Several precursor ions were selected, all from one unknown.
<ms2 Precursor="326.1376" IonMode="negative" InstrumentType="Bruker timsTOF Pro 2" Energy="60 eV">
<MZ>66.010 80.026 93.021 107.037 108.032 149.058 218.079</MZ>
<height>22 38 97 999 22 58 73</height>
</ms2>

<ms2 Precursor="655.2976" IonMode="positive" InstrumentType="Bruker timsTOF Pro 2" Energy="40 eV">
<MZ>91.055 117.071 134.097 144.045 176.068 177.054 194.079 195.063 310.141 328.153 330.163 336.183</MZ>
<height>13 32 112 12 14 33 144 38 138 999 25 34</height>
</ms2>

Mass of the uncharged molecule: 327.1449 from 326.1376 as [M-H]-, 327.1452 from 655.2976 as [2M+H]+.
Q: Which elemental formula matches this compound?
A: C15H17N7O2
Q: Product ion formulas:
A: from the [2M+H]+ precursor, 328.153 C15H18N7O2+, 310.141 C15H16N7O+, 194.079 C6H8N7O+, 134.097 C9H12N+, 117.071 C9H9+
Q: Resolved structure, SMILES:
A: c1cccc(CC(CO)NC(=O)c2nc(C)n(-c3nnc[nH]3)n2)c1
Q: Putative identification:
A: N-(1-hydroxy-3-phenylpropan-2-yl)-5-methyl-1-(4H-1,2,4-triazol-3-yl)-1H-1,2,4-triazole-3-carboxamide
